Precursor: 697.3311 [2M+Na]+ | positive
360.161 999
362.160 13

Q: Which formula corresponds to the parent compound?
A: C18H27NO3S
Q: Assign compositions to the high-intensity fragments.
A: 360.161 C18H27NNaO3S+
Q: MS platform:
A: Bruker timsTOF Pro 2
Q: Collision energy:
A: 40 eV
Q: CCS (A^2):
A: 264.9
